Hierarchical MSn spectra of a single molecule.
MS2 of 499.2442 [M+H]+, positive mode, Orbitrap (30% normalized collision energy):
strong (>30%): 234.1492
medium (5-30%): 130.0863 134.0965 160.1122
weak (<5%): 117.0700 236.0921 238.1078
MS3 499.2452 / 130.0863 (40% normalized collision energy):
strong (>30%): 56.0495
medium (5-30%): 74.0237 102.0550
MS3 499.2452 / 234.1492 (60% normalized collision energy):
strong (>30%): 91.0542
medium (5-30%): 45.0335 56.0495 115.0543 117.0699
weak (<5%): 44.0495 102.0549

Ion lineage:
C27H35N2O7+, minus C21H23NO5 gives C6H12NO2+
C27H35N2O7+, minus C13H15NO5 gives C14H20NO2+
Question: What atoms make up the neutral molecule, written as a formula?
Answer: C27H34N2O7
Question: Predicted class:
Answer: Organic acids and derivatives > Carboxylic acids and derivatives > Amino acids, peptides, and analogues
Question: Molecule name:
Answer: Moexipril
Question: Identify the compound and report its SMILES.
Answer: c1cccc(CCC(NC(C)C(=O)N2Cc3cc(OC)c(OC)cc3CC2C(=O)O)C(=O)OCC)c1
